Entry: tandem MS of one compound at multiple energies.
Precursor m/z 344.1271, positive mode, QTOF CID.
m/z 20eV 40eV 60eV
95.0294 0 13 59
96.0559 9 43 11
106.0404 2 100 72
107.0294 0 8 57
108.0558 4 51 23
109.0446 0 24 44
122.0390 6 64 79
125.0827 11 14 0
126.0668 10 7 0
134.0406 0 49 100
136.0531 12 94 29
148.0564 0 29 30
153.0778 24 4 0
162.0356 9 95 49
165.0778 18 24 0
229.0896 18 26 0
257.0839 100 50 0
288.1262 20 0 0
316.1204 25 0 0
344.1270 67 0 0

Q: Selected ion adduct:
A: [M+H]+
Q: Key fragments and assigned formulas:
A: 125.0827 C5H9N4+, 109.0446 C7H6F+, 108.0558 C5H6N3+, 106.0404 C5H4N3+, 96.0559 C4H6N3+, 95.0294 C6H4F+
Q: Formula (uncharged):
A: C15H14FN7O2
Q: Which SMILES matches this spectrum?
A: CNC(=O)Cn1cc(NC(=O)c2cn(-c3ccc(F)cc3)nn2)cn1
